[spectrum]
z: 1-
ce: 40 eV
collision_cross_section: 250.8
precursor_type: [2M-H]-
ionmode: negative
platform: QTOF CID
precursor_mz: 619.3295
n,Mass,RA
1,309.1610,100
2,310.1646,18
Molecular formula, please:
C19H22N2O2
Fragment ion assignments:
309.1610 C19H21N2O2-
